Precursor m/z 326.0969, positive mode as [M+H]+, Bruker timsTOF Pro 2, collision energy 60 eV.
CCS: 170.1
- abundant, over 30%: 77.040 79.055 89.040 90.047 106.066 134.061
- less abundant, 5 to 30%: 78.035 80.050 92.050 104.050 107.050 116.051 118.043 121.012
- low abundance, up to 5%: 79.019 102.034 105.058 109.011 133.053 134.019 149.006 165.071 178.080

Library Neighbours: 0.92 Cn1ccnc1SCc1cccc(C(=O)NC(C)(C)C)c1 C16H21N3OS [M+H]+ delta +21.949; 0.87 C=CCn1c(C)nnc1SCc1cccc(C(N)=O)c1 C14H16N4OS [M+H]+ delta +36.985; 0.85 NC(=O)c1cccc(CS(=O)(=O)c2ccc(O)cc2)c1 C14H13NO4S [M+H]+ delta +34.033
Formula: C17H15N3O2S
Precursor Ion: C17H16N3O2S+
Diagnostic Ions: 77.040 = phenyl
Smiles: NC(=O)c1cccc(CSc2nnc(Cc3ccccc3)o2)c1
